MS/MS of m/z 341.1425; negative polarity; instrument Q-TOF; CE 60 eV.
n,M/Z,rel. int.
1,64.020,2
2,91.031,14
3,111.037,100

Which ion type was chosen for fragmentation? [M-H]-. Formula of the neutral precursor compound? C18H19FN4O2. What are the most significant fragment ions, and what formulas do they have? 111.037 C5H4FN2-; 91.031 C5H3N2-. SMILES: O=C(NCC1CC(=O)N(Cc2ccccc2)C1)Nc1ccncc1F. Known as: 3-[(1-benzyl-5-oxopyrrolidin-3-yl)methyl]-1-(3-fluoropyridin-4-yl)urea.
